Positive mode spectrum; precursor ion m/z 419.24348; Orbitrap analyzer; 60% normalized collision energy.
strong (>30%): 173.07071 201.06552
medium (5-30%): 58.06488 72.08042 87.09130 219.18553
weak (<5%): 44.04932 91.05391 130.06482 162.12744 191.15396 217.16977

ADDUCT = [M+H]+
FORMULA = C25H30N4O2
SMILES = O=C(CCc1nc2ccccc2c(=O)[nH]1)N1CCCN(CCCc2ccccc2)CC1
